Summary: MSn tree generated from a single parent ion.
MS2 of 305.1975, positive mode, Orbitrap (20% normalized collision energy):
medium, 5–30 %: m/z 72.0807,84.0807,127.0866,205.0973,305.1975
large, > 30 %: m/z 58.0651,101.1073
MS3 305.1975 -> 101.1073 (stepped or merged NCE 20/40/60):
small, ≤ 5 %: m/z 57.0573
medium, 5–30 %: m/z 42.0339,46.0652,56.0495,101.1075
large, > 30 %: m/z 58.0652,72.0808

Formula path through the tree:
C16H25N4O2+ -(C11H12N2O2)-> C5H13N2+
What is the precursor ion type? [M+H]+
Empirical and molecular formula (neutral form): C16H24N4O2
Report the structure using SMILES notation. O=C(Nc1cccc(N2CCOCC2)c1)N1CC(N(C)C)C1
